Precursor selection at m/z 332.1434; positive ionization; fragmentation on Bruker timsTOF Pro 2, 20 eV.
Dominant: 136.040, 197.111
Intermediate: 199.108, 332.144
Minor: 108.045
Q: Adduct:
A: [M+H]+
Q: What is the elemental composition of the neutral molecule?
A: C17H21N3O2S
Q: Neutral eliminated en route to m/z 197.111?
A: C7H5NO2
Q: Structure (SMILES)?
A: O=c1ccccn1CC(=O)N1CCCC(c2nc(C)c(C)s2)C1
